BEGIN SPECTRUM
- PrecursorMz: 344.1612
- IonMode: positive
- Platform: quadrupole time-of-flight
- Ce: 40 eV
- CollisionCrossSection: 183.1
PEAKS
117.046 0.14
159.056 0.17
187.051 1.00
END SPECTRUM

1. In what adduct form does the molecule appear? [M+H]+
2. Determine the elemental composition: C18H21N3O4
3. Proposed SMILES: Cc1nc(-c2cccc(C(=O)N3CCCC(CCC(=O)O)C3)c2)no1
